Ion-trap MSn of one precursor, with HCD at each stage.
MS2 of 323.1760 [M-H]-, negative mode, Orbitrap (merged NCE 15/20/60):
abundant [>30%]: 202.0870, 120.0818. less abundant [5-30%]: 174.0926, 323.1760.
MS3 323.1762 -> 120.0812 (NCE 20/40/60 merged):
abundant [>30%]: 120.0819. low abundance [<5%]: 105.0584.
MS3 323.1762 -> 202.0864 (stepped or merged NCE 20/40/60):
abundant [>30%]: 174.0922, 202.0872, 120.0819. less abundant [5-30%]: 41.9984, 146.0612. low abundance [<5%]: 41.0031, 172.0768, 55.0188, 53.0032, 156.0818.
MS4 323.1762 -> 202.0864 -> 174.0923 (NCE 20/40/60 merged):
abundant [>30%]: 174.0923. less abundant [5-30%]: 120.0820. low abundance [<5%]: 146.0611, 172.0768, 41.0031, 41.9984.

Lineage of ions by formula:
C20H23N2O2- -(C12H13NO2)-> C8H10N-
C20H23N2O2- -(C8H11N)-> C12H12NO2- -(CO)-> C11H12NO-
{"formula": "C20H24N2O2", "smiles": "Cc1cc(C)cc(NC(=O)CCC(=O)Nc2cc(C)cc(C)c2)c1"}
